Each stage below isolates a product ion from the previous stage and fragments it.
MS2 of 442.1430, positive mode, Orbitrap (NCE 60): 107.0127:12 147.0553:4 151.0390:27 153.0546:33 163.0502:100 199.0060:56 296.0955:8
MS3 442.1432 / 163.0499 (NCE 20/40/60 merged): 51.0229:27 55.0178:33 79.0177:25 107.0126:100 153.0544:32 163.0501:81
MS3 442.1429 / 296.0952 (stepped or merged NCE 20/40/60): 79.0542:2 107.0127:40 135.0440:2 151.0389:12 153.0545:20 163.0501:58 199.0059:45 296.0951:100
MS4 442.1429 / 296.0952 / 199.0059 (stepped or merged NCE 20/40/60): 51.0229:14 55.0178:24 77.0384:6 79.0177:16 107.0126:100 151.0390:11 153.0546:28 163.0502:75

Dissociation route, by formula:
C22H24N3O5S+, minus C8H6N2O gives C14H18NO4S+, minus C6H11N gives C8H7O4S+
Adduct: [M+H]+
Which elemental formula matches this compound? C22H23N3O5S
Putative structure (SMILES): O=c1c2ccccc2ncn1CC1CCN(S(=O)(=O)c2ccc3c(c2)OCCO3)CC1
